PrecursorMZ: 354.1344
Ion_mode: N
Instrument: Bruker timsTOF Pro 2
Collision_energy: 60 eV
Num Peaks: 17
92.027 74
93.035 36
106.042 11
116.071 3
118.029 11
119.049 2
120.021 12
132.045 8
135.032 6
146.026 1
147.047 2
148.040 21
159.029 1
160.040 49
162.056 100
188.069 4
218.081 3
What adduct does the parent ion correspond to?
[M-H]-
MolecularFormula:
C20H21NO5
Output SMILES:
c1cc(C(=O)N2CCOCC2CC(=O)O)ccc1OCc1ccccc1
